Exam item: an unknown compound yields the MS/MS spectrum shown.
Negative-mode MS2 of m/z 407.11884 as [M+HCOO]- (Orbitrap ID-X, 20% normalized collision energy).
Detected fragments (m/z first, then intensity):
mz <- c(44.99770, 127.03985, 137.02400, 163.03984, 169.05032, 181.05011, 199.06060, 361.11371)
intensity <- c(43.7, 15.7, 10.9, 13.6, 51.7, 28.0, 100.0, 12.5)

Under [M+HCOO]-, neutral M equals 407.11884 - 44.9982 = 362.1206 Da.
Exam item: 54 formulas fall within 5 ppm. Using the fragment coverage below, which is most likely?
C14H17F3N4O4 +1.2 ppm, 100%
C15H22O10 -1.8 ppm, 100%
C10H19N8O5P -2.7 ppm, 100%
C11H19ClN8O4 -3.2 ppm, 100%
Rather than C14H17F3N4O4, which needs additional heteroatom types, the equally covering C15H22O10 is selected (-1.8 ppm, RDBE 5).
Peak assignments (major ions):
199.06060 C9H11O5-, loss of C7H12O7
181.05011 C9H9O4-, loss of C7H14O8
169.05032 C8H9O4-, loss of C8H14O8
127.03985 C6H7O3-, loss of C10H16O9
44.99770 CHO2-, loss of C15H22O10
Annotation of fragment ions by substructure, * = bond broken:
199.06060 *OC1OC=CC2C(O)C3OC3(CO)C12
181.05011 *C1OC=CC2C(O)C3OC3(CO)C12
127.03985 *C1C(O)C2OC2(CO)C1*
Identify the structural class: Organic oxygen compounds > Organooxygen compounds > Carbohydrates and carbohydrate conjugates
Name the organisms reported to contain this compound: Rehmannia glutinosa, Argylia radiata, Veronica austriaca, among others
Everything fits Catalpol, C15H22O10, SMILES OCC1OC(OC2OC=CC3C(O)C4OC4(CO)C23)C(O)C(O)C1O.
